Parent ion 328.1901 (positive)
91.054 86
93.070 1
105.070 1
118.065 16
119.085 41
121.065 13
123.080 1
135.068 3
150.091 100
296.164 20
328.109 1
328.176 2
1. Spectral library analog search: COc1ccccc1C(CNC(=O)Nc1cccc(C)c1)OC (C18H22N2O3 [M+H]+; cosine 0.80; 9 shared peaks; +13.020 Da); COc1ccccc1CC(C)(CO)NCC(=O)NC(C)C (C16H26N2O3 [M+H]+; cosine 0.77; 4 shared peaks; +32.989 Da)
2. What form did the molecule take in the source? [M+H]+
3. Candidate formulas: C15H26ClN5O (+0.7 ppm), C18H27F2NS (-1.2 ppm), C20H25NO3 (-1.9 ppm), C13H30FN3OS2 (+4.3 ppm); 16 CHNOPSFCl formulas within 5 ppm
4. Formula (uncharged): C20H25NO3
5. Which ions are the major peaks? 296.164 C19H22NO2+; 150.091 C9H12NO+; 121.065 C8H9O+; 119.085 C9H11+; 118.065 C8H8N+; 91.054 C7H7+
6. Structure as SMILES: CCC(C(=O)NCC(OC)c1ccccc1OC)c1ccccc1
7. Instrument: Orbitrap ID-X
8. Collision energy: stepped or merged NCE 20/30/60
